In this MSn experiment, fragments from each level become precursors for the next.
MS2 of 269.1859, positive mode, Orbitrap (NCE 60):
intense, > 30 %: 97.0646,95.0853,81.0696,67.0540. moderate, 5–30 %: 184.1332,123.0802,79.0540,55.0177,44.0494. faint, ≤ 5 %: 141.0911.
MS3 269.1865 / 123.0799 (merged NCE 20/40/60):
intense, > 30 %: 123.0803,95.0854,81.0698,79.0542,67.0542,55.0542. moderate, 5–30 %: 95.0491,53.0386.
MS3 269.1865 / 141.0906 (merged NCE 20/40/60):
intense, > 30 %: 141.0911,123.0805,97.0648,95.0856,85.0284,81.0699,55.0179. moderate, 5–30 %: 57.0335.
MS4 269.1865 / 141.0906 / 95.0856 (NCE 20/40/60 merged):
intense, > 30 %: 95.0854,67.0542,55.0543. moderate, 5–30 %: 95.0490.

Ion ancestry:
C14H25N2O3+, minus C6H14N2O2 gives C8H11O+
C14H25N2O3+, minus C6H12N2O gives C8H13O2+, minus CH2O2 gives C7H11+
adduct: [M+H]+
formula: C14H24N2O3
smiles: C(CC1CCCCO1)C(=O)N1CCNC(=O)C1CC
